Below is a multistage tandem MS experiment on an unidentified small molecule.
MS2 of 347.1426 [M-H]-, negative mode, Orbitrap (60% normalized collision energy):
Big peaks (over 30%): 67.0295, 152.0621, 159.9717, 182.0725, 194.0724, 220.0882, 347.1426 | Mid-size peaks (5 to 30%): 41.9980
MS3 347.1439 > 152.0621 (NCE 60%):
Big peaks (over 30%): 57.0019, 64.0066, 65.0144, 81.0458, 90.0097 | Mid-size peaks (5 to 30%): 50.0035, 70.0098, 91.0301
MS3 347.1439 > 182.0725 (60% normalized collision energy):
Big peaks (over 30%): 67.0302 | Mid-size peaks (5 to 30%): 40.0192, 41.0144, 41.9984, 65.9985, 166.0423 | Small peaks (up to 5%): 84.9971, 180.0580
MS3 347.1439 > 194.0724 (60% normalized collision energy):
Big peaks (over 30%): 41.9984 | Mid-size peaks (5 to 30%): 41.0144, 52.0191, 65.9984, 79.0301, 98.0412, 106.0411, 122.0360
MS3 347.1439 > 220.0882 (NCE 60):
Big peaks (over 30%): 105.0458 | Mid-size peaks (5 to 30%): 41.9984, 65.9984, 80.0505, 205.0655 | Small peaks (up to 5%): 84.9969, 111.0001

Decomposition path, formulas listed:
C16H17F2N6O- -(C9H10FN3O)-> C7H7FN3-
formula	C16H18F2N6O
smiles	CCc1nc(N2CC3CN(c4ncc(F)cn4)CC3C2)[nH]c(=O)c1F
